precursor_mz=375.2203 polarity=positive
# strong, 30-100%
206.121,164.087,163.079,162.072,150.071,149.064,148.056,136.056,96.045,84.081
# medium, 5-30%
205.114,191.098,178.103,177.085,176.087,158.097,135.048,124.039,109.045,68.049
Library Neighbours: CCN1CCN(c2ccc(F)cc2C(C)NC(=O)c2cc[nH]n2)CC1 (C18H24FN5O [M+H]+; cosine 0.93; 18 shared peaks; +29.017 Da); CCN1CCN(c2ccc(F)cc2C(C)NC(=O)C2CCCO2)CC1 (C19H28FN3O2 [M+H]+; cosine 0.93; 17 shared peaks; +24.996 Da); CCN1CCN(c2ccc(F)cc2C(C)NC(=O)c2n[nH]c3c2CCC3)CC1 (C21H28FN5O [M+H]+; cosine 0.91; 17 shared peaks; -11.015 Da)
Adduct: [M+H]+
Neutral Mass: 374.2118
Formula: C20H27FN4O2
Fragments: 162.072 C10H9FN+; 148.056 C9H7FN+; 84.081 C5H10N+
Smiles: CCN1CCN(c2ccc(F)cc2C(C)NC(=O)c2oc(C)nc2C)CC1
Instrument: Bruker timsTOF Pro 2
Collision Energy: 60 eV
Ccs: 189.9
